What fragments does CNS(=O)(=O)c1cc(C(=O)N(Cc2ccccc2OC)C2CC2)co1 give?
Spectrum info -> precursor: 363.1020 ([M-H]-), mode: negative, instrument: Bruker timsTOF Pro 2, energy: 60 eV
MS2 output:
+ <5%: 144.9769	241.1453	286.1215 | ++ 5-30%: 141.0271	193.1364	232.9587 | +++ >30%: 63.9610	118.0297 [C7H4NO-]
CCS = 188.9
